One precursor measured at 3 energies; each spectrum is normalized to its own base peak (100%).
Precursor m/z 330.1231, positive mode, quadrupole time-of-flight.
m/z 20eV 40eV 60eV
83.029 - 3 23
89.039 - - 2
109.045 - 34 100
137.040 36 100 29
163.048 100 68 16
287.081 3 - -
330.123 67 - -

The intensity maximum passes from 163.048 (C6H6F3N2+) at low energy to 109.045 (C7H6F+) at high energy.
Give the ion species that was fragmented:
[M+H]+
MolecularFormula:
C15H15F4N3O
Molecular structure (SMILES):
O=C(c1ccc(C)c(F)c1)N(C)Cc1nccn1CC(F)(F)F
